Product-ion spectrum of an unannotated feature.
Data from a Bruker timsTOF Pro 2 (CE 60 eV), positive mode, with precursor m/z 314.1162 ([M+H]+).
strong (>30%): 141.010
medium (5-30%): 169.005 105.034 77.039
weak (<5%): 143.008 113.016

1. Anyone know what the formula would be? C15H20ClNO4
2. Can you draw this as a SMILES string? CCOCC1CN(Cc2ccc(C(=O)O)c(Cl)c2)CCO1
